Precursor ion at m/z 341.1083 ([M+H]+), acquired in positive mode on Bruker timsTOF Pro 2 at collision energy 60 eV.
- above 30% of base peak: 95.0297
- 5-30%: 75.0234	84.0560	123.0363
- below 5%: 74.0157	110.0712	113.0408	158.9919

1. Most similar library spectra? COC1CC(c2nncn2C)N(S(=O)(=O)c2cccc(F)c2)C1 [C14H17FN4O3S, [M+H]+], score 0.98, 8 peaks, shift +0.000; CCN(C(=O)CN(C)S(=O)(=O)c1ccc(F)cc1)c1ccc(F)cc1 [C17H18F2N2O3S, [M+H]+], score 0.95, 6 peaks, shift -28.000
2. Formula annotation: C14H17FN4O3S
3. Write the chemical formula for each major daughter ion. 158.9919 C6H4FO2S+; 95.0297 C6H4F+; 84.0560 C3H6N3+; 75.0234 C6H3+
4. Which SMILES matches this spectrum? COC1CC(c2nncn2C)N(S(=O)(=O)c2ccc(F)cc2)C1
